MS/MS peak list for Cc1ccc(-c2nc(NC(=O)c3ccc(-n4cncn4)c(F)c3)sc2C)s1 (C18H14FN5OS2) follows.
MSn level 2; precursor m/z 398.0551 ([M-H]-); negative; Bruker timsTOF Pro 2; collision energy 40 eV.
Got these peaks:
• 115.0309(36)
• 142.0413(39) <C8H4N3->
• 162.0475(106) <C8H5FN3->
• 187.0427(34) <C9H4FN4->
• 230.0486(1000)
• 235.0003(22) <C10H7N2OS2->
• 398.0558(123) <C18H13FN5OS2->
CCS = 199.6
